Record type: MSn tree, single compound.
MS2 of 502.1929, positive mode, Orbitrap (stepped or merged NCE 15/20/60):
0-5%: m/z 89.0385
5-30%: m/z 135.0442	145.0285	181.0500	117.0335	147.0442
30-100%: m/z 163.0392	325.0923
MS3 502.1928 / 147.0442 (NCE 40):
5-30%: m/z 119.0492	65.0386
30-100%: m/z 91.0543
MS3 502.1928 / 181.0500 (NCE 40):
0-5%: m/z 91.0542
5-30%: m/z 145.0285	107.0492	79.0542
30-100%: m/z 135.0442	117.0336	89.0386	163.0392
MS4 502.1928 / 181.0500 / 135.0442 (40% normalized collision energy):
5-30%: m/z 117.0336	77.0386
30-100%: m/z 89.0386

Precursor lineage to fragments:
C22H32NO12+, minus C13H25NO10 gives C9H7O2+
C22H32NO12+, minus C13H23NO8 gives C9H9O4+, minus CH2O2 gives C8H7O2+
ADDUCT: [M+NH4]+
FORMULA: C22H28O12
SMILES: C1(O)(C(C)COC2OC(COC(=O)C=Cc3ccc(O)c(O)c3)C(O)C(O)C2O)COC(=O)C1
